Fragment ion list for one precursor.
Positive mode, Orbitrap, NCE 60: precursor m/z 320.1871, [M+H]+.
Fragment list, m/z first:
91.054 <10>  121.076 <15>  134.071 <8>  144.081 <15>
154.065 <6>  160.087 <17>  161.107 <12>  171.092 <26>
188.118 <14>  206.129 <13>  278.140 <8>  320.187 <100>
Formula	C19H21N5
Groups	aniline nitrogen; benzene ring; pyrrolidine; pyrimidine
Smiles	Cc1ccc(-c2nc3nc4c(c(N5CCCC5)n3n2)CCC4)cc1
